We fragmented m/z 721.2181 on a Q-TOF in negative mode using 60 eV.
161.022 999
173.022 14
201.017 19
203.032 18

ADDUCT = [2M-H]-
NEUTRAL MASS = 361.1137
FORMULA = C16H18F3NO5
FRAGMENTS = 161.022 C7H4F3O-
GROUPS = carboxylic acid, amide, benzene ring, trifluoromethyl
SMILES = O=C(O)CN(C(=O)COc1cccc(C(F)(F)F)c1)C1CCOCC1
